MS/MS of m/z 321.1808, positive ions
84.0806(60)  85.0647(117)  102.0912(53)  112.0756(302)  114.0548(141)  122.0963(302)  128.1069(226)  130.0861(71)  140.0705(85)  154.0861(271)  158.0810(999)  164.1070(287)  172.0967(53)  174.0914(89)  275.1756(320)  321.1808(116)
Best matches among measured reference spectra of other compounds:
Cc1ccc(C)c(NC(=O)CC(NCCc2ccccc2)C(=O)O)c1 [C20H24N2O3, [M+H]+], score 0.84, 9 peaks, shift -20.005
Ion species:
[M+H]+
State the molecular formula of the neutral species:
C17H24N2O4
What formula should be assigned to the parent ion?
C17H25N2O4+
Neutral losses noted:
CH2O2 (formic acid (or H2O + CO)) to 275.1756
Any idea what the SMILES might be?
CCc1ccccc1NC(=O)CC(NCC1CCCO1)C(=O)O
Which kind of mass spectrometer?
Orbitrap ID-X
Which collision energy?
30% (normalized)
